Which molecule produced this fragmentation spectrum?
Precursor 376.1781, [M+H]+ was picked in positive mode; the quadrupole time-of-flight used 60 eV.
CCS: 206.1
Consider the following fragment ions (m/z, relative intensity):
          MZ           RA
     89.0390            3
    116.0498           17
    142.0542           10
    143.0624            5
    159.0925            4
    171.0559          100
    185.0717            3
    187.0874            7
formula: C21H21N5O2
name: N-[2-(carbamoylmethyl)-1,2,3,4-tetrahydroisoquinolin-7-yl]-1-phenyl-1H-pyrazole-3-carboxamide
smiles: NC(=O)CN1CCc2ccc(NC(=O)c3ccn(-c4ccccc4)n3)cc2C1
